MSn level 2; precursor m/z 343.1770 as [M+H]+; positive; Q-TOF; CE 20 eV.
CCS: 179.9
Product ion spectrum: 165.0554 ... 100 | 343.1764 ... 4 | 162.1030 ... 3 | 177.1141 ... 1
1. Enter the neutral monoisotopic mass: 342.1692
2. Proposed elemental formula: C18H22N4O3
3. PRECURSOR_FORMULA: C18H23N4O3+
4. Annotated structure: COc1cc(CNC2CCCN(c3ncccn3)C2)cc2c1OCO2
